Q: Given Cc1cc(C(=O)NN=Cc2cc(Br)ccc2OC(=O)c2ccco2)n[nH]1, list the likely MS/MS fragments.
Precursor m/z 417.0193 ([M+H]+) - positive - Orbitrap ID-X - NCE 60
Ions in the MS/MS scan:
Peak m/z | rel_int
----- | -----
95.012 | 1.00
108.055 | 0.27
109.039 | 0.08
110.036 | 0.02
119.036 | 0.06
127.050 | 0.14
142.949 | 0.13
169.960 | 0.02
170.944 | 0.03
197.955 | 0.11
